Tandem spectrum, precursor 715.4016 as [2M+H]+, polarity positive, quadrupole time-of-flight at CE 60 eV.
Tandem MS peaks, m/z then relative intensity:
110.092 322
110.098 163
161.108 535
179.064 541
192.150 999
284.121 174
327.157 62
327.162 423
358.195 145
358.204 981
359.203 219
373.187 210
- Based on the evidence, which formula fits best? C19H24FN5O
- Please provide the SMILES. CN(CC1CCCN(C)C1c1cncn1C)c1nc2cc(F)ccc2o1
